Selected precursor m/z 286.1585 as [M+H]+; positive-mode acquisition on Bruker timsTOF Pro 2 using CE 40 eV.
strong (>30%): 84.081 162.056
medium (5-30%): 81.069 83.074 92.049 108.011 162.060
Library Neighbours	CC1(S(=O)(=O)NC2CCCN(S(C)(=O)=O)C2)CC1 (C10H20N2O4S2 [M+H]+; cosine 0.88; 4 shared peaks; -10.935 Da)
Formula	C13H23N3O2S
Fragments	108.011 C2H6NO2S+; 84.081 C5H10N+; 83.074 C5H9N+
Diagnostic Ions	84.081 = tetrahydropyridinium (piperidine type)
Groups	secondary amine, nitrile, sulfonamide, piperidine
Smiles	CS(=O)(=O)N1CCC(NC2CCCC(C#N)C2)CC1
